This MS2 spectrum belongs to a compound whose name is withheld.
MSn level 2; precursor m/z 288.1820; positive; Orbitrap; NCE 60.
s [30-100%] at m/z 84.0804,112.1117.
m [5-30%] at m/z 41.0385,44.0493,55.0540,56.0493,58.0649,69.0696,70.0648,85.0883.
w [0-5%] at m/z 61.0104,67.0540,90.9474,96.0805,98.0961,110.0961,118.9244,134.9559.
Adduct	[M+H]+
Formula	C15H21N5O
Smiles	OCc1cccc(-c2cn(CCN3CCCCC3)nn2)n1
